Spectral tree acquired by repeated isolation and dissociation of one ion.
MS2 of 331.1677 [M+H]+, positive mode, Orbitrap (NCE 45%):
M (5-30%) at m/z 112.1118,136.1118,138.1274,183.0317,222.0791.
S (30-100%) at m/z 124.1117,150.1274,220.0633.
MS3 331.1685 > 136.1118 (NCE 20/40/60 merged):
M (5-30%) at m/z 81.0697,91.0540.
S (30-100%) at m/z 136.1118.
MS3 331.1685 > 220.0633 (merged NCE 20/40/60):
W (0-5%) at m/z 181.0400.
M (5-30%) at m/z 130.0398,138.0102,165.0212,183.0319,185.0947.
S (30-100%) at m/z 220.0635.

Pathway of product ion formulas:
C18H24ClN4+ -(C9H10ClN3)-> C9H14N+
C18H24ClN4+ -(C7H13N)-> C11H11ClN3+
1. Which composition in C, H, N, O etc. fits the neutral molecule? C18H23ClN4
2. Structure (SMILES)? C1CCC2CN(C3CN(c4nc(C)c(Cl)c(C)c4C#N)C3)CC12
